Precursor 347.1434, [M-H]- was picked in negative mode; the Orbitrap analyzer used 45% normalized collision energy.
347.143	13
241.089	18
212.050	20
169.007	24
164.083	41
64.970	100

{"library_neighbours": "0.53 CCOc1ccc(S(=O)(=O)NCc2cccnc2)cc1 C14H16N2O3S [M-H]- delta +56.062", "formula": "C18H24N2O3S", "smiles": "c1cc(CNS(=O)(=O)c2cc(C(C)C)c(OCC)cc2C)ccn1", "name": "4-ethoxy-5-isopropyl-2-methyl-N-(4-pyridinylmethyl)benzenesulfonamide"}
